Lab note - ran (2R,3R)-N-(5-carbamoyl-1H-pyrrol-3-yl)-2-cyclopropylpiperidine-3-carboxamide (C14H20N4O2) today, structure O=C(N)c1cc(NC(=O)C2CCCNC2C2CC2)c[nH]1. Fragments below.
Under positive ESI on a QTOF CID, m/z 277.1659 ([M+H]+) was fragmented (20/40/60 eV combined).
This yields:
81.045|0.15 [C4H5N2+] 82.066|0.07 [C5H8N+] 107.024|0.14 [C5H3N2O+] 109.040|0.46 [C5H5N2O+] 124.112|0.09 [C8H14N+] 135.019|0.07 [C6H3N2O2+] 152.108|0.23 [C9H14NO+] 161.070|0.03 [C9H9N2O+] 191.082|0.71 [C10H11N2O2+] 208.108|0.14 [C10H14N3O2+] 260.140|1.00 [C14H18N3O2+] 277.166|0.60 [C14H21N4O2+]
CCS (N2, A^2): 173.4
